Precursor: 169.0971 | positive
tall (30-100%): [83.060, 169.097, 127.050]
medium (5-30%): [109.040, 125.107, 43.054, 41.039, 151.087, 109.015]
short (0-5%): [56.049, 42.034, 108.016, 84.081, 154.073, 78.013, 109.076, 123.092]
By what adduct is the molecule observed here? [M+H]+. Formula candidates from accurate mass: C8H12N2O2 (-0.3 ppm). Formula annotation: C8H12N2O2. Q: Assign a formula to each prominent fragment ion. 151.087 C8H11N2O+, 127.050 C5H7N2O2+, 125.107 C7H13N2+, 109.040 C5H5N2O+, 83.060 C4H7N2+, 43.054 C3H7+, 41.039 C3H5+. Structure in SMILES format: CC(C)c1c(C(=O)O)cnn1C. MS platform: Orbitrap ID-X. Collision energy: 30% (normalized).
